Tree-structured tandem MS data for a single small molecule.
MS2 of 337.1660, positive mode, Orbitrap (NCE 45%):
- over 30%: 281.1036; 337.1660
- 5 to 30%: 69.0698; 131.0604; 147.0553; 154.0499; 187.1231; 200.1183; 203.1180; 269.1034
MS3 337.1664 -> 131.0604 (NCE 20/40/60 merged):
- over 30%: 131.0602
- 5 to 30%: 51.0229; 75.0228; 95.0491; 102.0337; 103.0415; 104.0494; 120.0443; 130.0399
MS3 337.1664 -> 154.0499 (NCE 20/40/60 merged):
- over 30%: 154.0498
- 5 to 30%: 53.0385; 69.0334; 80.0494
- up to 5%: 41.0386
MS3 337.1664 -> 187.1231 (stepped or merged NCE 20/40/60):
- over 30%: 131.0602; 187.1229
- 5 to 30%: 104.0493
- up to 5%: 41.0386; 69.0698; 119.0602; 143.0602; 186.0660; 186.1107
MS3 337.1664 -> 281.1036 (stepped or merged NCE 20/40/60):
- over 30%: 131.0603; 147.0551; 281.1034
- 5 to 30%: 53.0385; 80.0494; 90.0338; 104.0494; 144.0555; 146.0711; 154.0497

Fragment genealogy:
C19H21N4O2+ -(C4H8)-> C15H13N4O2+
adduct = [M+H]+
formula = C19H20N4O2
smiles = c1cc(N2CCCCC2)ccc1-c1noc(-c2cc(C3CC3)on2)n1
